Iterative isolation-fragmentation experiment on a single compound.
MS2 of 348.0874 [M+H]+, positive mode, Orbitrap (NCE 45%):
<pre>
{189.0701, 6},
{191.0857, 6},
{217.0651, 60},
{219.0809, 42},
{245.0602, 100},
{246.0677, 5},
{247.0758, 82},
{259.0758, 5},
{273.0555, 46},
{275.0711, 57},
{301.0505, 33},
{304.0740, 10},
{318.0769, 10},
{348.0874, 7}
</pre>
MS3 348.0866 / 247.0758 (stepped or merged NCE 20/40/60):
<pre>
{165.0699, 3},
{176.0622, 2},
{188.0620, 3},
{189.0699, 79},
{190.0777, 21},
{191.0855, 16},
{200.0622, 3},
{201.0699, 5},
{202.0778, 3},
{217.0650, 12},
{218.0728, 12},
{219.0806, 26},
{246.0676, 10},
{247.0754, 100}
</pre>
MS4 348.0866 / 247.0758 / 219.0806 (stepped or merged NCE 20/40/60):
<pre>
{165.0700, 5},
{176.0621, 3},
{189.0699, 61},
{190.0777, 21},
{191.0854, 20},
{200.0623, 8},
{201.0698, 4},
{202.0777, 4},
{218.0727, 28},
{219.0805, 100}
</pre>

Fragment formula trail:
C20H14NO5+, minus C3H3NO3 gives C17H11O2+, minus CO gives C16H11O+
{"formula": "C20H13NO5", "smiles": "O=C1NCc2c1cc1ccc3c(c1c2-c1ccc2c(c1)OCO2)OCO3", "name": "Helioxanthin derivative 5-4-2"}
